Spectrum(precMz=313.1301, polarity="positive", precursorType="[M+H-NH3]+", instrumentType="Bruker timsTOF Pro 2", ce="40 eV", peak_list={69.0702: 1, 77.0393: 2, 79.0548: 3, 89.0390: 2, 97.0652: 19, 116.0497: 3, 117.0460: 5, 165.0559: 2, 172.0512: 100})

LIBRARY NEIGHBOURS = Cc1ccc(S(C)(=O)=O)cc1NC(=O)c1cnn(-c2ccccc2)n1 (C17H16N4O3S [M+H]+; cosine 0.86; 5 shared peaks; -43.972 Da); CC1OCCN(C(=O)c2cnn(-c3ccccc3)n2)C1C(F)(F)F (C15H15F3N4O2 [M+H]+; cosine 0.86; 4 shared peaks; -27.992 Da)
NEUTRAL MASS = 329.1488
CANDIDATE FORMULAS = C16H19N5O3 (+1.8 ppm), C13H26ClF2N3S (-3.1 ppm), C9H24N5O6P (+9.0 ppm), C14H18F3N5O (+9.2 ppm), C14H29Cl2NO3 (-9.3 ppm); 41 CHNOPSFCl formulas within 10 ppm
FORMULA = C16H19N5O3
GROUPS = amide, benzene ring
SMILES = O=C(N)C1(CNC(=O)c2cnn(-c3ccccc3)n2)CCOCC1
